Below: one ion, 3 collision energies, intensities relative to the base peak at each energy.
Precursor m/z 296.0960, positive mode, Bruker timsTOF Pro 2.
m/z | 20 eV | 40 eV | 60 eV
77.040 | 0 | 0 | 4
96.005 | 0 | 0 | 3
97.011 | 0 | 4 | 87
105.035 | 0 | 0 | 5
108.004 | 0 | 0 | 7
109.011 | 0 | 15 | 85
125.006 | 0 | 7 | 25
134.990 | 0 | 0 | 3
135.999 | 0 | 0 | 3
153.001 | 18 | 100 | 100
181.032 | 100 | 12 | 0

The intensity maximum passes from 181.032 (C9H9O2S+) at low energy to 153.001 (C7H5O2S+) at high energy.
What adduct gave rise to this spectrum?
[M+H]+
Assigned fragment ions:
181.032 C9H9O2S+; 153.001 C7H5O2S+; 125.006 C6H5OS+; 109.011 C6H5S+; 97.011 C5H5S+
Predicted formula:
C14H17NO4S
Candidate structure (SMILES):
CCS(=O)c1ccccc1C(=O)NC1CC(C(=O)O)C1
